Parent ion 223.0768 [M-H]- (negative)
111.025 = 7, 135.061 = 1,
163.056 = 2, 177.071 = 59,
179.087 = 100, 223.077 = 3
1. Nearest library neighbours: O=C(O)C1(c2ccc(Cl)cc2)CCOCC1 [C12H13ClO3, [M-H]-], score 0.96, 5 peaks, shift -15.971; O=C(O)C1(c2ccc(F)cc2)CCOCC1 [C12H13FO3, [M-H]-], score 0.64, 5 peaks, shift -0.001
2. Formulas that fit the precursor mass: C7H14ClFN4O (+0.3 ppm), C15H12O2 (+1.5 ppm), C9H18Cl2N2 (-2.8 ppm), C12H13FO3 (-3.6 ppm), C7H16N2O4S (+4.5 ppm); 9 CHNOPSFCl formulas within 5 ppm
3. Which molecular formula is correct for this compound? C12H13FO3
4. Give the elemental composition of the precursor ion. C12H12FO3-
5. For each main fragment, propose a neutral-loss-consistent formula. 179.087 C11H12FO-, 177.071 C11H10FO-
6. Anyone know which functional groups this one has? carboxylic acid; benzene ring; aryl fluoride
7. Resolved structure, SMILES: O=C(O)C1(c2cccc(F)c2)CCOCC1
8. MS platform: Orbitrap ID-X
9. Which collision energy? 20% (normalized)
